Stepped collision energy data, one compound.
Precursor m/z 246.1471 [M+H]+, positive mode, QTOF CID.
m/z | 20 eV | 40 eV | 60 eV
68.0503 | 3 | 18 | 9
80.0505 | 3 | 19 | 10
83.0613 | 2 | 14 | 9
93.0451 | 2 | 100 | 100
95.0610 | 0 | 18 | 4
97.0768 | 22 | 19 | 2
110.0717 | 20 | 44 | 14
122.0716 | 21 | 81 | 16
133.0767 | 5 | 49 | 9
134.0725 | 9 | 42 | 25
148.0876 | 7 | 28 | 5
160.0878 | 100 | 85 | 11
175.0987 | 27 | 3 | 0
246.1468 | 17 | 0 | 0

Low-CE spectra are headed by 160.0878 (C9H10N3+); high-CE spectra are headed by 93.0451 (C5H5N2+).
Major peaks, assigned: 175.0987 C9H11N4+, 160.0878 C9H10N3+, 148.0876 C8H10N3+, 134.0725 C7H8N3+, 133.0767 C8H9N2+, 122.0716 C6H8N3+, 110.0717 C5H8N3+, 95.0610 C5H7N2+
Composition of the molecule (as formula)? C11H15N7
Identify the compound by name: (3R,4S)-1-(5-methylpyrimidin-2-yl)-4-(1H-1,2,3-triazol-1-yl)pyrrolidin-3-amine
Translate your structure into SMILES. Cc1cnc(N2CC(N)C(n3ccnn3)C2)nc1
